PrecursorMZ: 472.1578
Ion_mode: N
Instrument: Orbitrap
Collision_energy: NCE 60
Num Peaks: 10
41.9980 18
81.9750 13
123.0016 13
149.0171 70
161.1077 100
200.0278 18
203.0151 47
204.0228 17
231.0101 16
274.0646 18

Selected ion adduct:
[M+Cl]-
Determine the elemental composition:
C23H27N5O2S
SMILES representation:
CCCC(NC(=O)c1cnc2snc(C)c2c1)C(=O)Nc1cccc(N2CCCC2)c1
Proper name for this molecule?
2-({3-methyl-[1,2]thiazolo[5,4-b]pyridin-5-yl}formamido)-N-[3-(pyrrolidin-1-yl)phenyl]pentanamide
